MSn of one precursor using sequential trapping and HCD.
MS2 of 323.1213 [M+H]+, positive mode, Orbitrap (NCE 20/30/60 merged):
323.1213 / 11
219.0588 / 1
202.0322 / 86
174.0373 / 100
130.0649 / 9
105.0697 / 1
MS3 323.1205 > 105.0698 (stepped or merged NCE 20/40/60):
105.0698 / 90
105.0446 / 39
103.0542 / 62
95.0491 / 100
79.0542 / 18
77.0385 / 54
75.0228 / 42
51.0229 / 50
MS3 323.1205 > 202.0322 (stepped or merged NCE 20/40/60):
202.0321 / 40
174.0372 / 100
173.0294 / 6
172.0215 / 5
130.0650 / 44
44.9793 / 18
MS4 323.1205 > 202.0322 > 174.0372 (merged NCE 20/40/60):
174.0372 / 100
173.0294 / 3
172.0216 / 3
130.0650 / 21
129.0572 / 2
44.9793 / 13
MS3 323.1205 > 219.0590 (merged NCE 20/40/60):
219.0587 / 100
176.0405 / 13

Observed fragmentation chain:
C19H19N2OS+ -(C11H10N2OS)-> C8H9+
C19H19N2OS+ -(C8H11N)-> C11H8NOS+ -(CO)-> C10H8NS+
C19H19N2OS+ -(C8H8)-> C11H11N2OS+
Best-fit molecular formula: C19H18N2OS
SMILES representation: Cc1cccc(C)c1NC(=O)CSc1cccc2cccnc12
So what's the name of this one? N-(2,6-dimethylphenyl)-2-(8-quinolinylsulfanyl)acetamide
